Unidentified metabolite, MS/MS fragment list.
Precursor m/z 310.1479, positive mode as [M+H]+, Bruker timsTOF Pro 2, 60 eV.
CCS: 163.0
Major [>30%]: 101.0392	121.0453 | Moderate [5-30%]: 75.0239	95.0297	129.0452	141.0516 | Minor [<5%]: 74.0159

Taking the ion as [M+H]+, the neutral mass is 310.1479 - 1.0073 = 309.1406 Da.
Candidates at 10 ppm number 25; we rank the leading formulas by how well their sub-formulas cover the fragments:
C14H17F2N5O +1.6 ppm, 100%
C16H21ClFN3 -0.6 ppm, 92%
C17H16FN5 +5.3 ppm, 92%
The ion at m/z 141.0516 discriminates the candidates: C14H17F2N5O gives C8H7F2+, while C17H16FN5 offers no subformula.
Most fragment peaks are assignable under C14H17F2N5O, so it is kept (+1.6 ppm, RDBE 8).
The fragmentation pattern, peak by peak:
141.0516 C8H7F2+, loss of C6H11N5O
121.0453 C8H6F+, loss of C6H12FN5O
95.0297 C6H4F+, loss of C8H14FN5O
The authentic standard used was 1-[2-(2,5-difluorophenyl)ethyl]-3-[1-(1H-1,2,4-triazol-1-yl)propan-2-yl]urea, C14H17F2N5O, SMILES CC(Cn1cncn1)NC(=O)NCCc1cc(F)ccc1F.
